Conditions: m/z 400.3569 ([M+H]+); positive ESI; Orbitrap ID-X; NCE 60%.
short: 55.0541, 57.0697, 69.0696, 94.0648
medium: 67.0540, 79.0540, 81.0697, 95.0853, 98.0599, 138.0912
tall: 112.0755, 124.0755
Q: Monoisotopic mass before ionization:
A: 399.3501
Q: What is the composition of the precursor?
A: C27H46NO+
Q: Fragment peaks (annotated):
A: 138.0912 C8H12NO+; 124.0755 C7H10NO+; 112.0755 C6H10NO+
Q: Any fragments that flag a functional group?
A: 69.0696 = prenyl cation; 57.0697 = butyl cation
Q: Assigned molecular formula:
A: C27H45NO
Q: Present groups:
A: steroid-type tetracycle
Q: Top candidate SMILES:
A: C1=C2CCC3C(CCC4(C)C(C(C)CCCC(C)C)CCC34)C2(C)CCC1=NO
Q: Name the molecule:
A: Olesoxime
